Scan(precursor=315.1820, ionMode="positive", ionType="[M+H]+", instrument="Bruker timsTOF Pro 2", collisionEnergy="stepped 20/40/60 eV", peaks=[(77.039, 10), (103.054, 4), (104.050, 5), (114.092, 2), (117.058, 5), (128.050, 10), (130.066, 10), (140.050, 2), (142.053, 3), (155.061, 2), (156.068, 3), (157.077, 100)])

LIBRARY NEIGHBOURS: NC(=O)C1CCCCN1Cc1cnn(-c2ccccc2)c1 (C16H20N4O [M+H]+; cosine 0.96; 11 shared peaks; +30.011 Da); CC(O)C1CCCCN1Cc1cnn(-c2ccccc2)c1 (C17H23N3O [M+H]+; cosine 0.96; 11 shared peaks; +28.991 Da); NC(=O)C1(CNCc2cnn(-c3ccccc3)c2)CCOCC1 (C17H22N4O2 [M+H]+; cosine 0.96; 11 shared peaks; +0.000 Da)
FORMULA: C17H22N4O2
FRAGMENTS: 157.077 C10H9N2+; 156.068 C10H8N2+; 142.053 C9H6N2+; 128.050 C9H6N+; 77.039 C6H5+
DIAGNOSTIC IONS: 77.039 = phenyl
SMILES: COCC1(C(N)=O)CCCN1Cc1cnn(-c2ccccc2)c1
